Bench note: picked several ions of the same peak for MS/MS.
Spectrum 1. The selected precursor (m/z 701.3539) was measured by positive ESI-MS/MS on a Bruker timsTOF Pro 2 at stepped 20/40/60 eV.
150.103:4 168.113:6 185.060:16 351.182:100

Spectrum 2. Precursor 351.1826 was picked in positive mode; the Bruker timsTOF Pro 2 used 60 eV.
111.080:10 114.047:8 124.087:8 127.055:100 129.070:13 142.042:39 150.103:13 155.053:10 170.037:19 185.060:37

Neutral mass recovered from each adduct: 350.1733 from 701.3539 as [2M+H]+, 350.1753 from 351.1826 as [M+H]+.
Anyone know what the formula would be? C20H22N4O2. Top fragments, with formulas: from the [2M+H]+ precursor, 351.182 C20H23N4O2+, 185.060 C12H9O2+, 150.103 C8H12N3+. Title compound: N-{3-ethyl-5H,6H,7H,8H-[1,2,4]triazolo[4,3-a]pyridin-6-yl}-3-methoxynaphthalene-2-carboxamide. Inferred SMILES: CCc1nnc2n1CC(NC(=O)c1cc3ccccc3cc1OC)CC2.
